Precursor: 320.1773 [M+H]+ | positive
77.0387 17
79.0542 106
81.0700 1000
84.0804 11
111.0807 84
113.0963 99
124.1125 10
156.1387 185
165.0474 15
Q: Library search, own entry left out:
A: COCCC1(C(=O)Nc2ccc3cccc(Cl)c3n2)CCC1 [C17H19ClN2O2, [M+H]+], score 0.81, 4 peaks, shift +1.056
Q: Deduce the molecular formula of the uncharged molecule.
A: C17H22FN3O2
Q: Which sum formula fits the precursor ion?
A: C17H23FN3O2+
Q: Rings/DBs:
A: 8
Q: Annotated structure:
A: COC1CCC(N(C)Cc2nnc(-c3ccc(F)cc3)o2)CC1
Q: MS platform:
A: Bruker timsTOF Pro 2
Q: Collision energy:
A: 40 eV
Q: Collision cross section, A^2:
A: 181.9
